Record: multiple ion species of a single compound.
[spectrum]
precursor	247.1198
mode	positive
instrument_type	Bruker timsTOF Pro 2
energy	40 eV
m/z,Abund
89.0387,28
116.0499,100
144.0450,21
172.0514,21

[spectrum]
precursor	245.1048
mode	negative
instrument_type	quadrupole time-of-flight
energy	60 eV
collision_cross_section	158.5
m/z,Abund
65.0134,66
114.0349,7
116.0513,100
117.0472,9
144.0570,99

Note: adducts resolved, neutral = 246.1125 from 247.1198 as [M+H]+; 246.1121 from 245.1048 as [M-H]-.
- What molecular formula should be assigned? C12H14N4O2
- Top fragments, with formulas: from the [M+H]+ precursor, 172.0514 C9H6N3O+
- Proposed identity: N-(3-hydroxypropyl)-5-(pyridin-4-yl)-1H-pyrazole-3-carboxamide
- Proposed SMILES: O=C(NCCCO)c1cc(-c2ccncc2)[nH]n1
